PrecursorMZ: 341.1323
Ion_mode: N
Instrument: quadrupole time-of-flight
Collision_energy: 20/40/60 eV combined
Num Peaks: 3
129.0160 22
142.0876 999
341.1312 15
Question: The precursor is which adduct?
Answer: [M-H]-
Question: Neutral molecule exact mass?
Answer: 342.1391
Question: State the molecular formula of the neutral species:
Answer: C16H20F2N2O4
Question: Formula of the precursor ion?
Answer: C16H19F2N2O4-
Question: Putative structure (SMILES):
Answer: CC1CN(C(=O)NCCOc2ccc(F)cc2F)CCC1C(=O)O
